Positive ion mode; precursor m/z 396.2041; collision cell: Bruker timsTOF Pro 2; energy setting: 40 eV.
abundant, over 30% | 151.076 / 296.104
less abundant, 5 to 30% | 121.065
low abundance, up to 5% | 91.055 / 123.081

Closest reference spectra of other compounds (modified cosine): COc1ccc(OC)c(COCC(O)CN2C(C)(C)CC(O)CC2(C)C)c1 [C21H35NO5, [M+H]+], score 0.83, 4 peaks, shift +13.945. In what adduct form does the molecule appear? [M+H]+. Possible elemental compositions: C20H30ClN3O3 (-1.9 ppm), C21H25N5O3 (+2.7 ppm), C14H30N5O6P (+8.7 ppm), C20H30ClF4N (-8.8 ppm); 62 CHNOPSFCl formulas within 10 ppm. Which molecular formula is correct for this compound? C21H25N5O3. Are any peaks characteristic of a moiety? 121.065 = methoxybenzyl. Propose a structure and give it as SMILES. COc1ccc(Cn2ncc3cc(C(=O)N(C)C4CCNC4)cnc32)c(OC)c1.
